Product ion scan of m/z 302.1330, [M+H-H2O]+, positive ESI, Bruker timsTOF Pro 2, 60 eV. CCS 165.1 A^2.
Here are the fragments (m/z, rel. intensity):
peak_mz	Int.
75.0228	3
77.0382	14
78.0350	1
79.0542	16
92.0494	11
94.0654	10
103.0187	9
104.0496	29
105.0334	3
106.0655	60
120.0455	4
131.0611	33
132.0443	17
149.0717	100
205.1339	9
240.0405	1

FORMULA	C16H21N3O2S
SMILES	CC(C)(C)NC(=O)c1cccc(NCc2nc(CO)cs2)c1
